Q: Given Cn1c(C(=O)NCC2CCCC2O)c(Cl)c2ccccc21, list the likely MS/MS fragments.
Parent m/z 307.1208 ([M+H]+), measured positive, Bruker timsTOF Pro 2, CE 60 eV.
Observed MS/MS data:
{"peaks": [[123.000,1.000],[164.027,0.120],[192.022,0.054]]}
